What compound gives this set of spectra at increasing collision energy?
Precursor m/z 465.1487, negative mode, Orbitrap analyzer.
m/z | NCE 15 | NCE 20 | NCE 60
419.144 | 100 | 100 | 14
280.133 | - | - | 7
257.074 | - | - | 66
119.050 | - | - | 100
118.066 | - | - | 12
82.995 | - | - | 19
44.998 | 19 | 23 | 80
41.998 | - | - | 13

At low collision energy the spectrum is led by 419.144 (C24H23N2O3S-); at high energy, 119.050 (C8H7O-) takes over.
So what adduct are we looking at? [M+HCOO]-
Which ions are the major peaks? 419.144 C24H23N2O3S-; 257.074 C14H13N2OS-; 119.050 C8H7O-; 118.066 C8H8N-; 82.995 C4H3S-; 41.998 CNO-
Q: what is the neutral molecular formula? C24H24N2O3S
In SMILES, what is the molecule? C(=O)(CCc1ccc(OC)cc1)Nc1ccc2c(c1)CN(C(=O)c1cccs1)CC2
